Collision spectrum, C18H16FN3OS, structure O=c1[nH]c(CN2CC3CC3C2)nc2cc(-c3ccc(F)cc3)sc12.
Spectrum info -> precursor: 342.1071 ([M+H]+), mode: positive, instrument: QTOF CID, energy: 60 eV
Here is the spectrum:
{"MZ": [158.040, 232.023, 229.023, 204.028, 230.007, 96.081, 230.027, 140.049, 148.056, 133.046, 220.024, 177.018], "height": [100, 86, 57, 56, 36, 33, 32, 25, 23, 20, 17, 12], "ann": ["", "", "C12H6FN2S+", "", "C12H5FNOS+", "C6H10N+", "", "", "", "", "", ""]}
Ion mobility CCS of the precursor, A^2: 182.6
